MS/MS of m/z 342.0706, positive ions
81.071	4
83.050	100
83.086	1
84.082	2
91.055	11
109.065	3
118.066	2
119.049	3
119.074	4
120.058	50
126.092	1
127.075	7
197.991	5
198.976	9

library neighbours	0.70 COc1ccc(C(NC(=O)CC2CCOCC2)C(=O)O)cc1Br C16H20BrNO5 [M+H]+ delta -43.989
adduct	[M+H]+
neutral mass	341.0627
formula	C15H20BrNO3
fragments	120.058 C8H8O+; 91.055 C7H7+; 83.050 C5H7O+
diagnostic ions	91.055 = benzyl/tropylium
smiles	O=C(CC1CCOCC1)NC(CO)c1cccc(Br)c1
instrument	Bruker timsTOF Pro 2
collision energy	40 eV
ccs	173.1
